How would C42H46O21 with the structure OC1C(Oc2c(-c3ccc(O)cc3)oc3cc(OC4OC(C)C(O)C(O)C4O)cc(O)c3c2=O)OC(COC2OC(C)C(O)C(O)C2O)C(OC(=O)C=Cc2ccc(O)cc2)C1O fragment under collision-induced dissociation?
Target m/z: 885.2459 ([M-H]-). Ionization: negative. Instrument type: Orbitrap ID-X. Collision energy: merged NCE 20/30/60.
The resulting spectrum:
>30%: [284.031	255.029	227.034	145.029]
5-30%: [285.039	283.024	256.036	117.034]
